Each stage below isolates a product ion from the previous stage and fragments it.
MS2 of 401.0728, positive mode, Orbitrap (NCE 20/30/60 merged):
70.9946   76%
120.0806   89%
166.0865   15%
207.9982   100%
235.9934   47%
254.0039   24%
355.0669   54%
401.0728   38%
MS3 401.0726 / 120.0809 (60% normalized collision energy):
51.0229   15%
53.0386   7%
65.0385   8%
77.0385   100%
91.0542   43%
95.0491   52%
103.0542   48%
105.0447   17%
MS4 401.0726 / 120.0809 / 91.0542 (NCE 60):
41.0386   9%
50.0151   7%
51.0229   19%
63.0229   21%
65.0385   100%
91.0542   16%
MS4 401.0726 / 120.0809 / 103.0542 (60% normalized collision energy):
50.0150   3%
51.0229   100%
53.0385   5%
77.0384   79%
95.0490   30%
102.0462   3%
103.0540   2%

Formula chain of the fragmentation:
C20H18ClN2O3S+, minus C12H8ClNO3S gives C8H10N+, minus CH3N gives C7H7+
C20H18ClN2O3S+, minus C12H8ClNO3S gives C8H10N+, minus H3N gives C8H7+
Adduct: [M+H]+
Formula: C20H17ClN2O3S
Smiles: C(c1ccccc1)C(NC(=O)Cc1csc(-c2ccc(Cl)cc2)n1)C(=O)O
